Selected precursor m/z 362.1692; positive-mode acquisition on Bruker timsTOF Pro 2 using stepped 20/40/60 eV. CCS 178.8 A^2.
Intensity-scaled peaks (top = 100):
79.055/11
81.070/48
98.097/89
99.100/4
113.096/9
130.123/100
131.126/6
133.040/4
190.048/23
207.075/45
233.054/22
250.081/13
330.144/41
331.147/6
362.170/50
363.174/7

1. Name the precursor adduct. [M+H]+
2. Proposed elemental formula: C16H22F3N3O3
3. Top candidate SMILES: COC1CCCCC1NC(=O)NCc1ccnc(OCC(F)(F)F)c1
